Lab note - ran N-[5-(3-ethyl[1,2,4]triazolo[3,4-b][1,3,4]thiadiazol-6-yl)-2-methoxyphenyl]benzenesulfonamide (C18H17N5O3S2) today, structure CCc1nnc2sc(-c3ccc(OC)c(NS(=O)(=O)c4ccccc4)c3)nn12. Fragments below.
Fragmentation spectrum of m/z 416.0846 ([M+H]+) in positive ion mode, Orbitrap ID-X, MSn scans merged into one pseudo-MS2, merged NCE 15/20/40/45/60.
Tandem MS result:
mz_values = [416.085,147.055,119.060,246.081,274.076,129.035,92.049,145.040,260.060,136.022,128.028,275.083,56.049,160.050,133.063,161.058];
intensity_values = [999,535,516,289,247,189,146,126,81,74,71,66,65,63,56,51];
